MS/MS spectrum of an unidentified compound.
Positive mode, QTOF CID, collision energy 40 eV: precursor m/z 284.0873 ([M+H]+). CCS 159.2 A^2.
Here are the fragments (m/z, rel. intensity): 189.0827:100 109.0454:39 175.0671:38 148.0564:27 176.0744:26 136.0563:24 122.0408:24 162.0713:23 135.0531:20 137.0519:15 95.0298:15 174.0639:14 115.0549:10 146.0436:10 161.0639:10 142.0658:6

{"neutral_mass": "283.0791", "precursor_ion": "C12H15FN3O2S+", "fragments": "189.0827 C11H10FN2+, 175.0671 C10H8FN2+, 109.0454 C7H6F+, 95.0298 C6H4F+", "diagnostic_ions": "109.0454 = fluorobenzyl", "formula": "C12H14FN3O2S", "rdbe": "7", "smiles": "CS(=O)(=O)NCCc1ccn(-c2ccc(F)cc2)n1"}
